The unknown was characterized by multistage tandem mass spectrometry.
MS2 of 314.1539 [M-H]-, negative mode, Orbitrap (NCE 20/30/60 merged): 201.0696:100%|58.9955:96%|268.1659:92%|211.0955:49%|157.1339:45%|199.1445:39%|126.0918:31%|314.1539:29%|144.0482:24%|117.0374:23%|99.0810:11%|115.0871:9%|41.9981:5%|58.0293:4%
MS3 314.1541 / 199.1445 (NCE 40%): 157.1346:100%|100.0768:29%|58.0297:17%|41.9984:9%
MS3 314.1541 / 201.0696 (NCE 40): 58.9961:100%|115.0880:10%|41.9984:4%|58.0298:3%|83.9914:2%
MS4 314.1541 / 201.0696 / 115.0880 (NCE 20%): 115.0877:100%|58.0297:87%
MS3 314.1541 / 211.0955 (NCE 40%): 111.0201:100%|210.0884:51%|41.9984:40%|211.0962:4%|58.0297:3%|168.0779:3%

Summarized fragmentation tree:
C14H24N3O3S-, minus C4H5NOS gives C10H19N2O2-
C14H24N3O3S-, minus C6H11NO gives C8H13N2O2S-, minus C3H2OS gives C5H11N2O-
C14H24N3O3S-, minus C5H11S gives C9H13N3O3-
- Give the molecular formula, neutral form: C14H25N3O3S
- Any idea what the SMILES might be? CC(=O)NCCCNC(=O)C1CSCN1C(=O)C(C)(C)C
